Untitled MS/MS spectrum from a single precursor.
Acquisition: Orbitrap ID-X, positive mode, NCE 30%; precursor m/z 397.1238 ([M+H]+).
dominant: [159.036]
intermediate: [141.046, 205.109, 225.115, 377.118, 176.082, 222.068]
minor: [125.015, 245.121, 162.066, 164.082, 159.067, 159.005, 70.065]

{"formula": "C18H19ClF2N4O2", "smiles": "Cn1cc(C(=O)N2CCN(C(=O)Cc3ccc(Cl)cc3)CC2)c(C(F)F)n1"}
